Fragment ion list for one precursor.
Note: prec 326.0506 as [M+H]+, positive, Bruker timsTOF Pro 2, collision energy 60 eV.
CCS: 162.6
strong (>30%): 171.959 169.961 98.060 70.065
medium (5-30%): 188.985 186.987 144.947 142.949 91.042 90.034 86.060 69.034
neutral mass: 325.0426
precursor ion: C13H17BrN3O2+
fragments: 186.987 C6H8BrN2+, 169.961 C6H5BrN+, 98.060 C5H8NO+, 70.065 C4H8N+, 69.034 C4H5O+
diagnostic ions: 70.065 = pyrrolinium (proline/pyrrolidine immonium)
formula: C13H16BrN3O2
rdbe: 7
groups: amide, lactam, pyridine, aryl bromide
smiles: Cc1nc(NC(=O)CCN2CCCC2=O)ccc1Br
